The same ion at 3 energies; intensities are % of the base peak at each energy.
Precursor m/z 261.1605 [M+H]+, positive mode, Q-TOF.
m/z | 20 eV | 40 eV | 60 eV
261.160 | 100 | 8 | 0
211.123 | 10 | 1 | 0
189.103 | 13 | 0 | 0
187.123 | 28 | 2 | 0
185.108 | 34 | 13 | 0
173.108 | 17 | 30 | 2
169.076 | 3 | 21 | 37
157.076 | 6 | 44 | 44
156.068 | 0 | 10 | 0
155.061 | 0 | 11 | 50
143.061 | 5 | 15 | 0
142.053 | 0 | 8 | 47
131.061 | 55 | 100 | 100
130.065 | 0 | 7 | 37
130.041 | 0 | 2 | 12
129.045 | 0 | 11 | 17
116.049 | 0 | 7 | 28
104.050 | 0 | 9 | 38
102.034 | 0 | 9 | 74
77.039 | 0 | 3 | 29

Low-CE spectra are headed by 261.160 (C15H21N2O2+); high-CE spectra are headed by 131.061 (C8H7N2+).
fragments	189.103 C11H13N2O+; 187.123 C12H15N2+; 185.108 C12H13N2+; 173.108 C11H13N2+; 169.076 C11H9N2+; 157.076 C10H9N2+; 155.061 C10H7N2+; 143.061 C9H7N2+
formula	C15H20N2O2
smiles	COCC1CN(c2ccc(C#N)cc2)CC(C)(C)O1
